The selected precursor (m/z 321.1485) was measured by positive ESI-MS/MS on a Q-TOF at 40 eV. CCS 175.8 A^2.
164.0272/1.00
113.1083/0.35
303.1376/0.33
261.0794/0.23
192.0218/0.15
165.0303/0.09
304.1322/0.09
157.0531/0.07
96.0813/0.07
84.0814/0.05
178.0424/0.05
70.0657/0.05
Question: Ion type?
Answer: [M+H]+
Question: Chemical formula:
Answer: C16H21ClN4O
Question: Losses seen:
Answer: H2O (water) to 303.1376
Question: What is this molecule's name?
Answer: 1-[2-(aminomethyl)-4-methylpiperazin-1-yl]-2-(6-chloro-1H-indol-3-yl)ethan-1-one
Question: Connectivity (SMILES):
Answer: CN1CCN(C(=O)Cc2c[nH]c3cc(Cl)ccc23)C(CN)C1
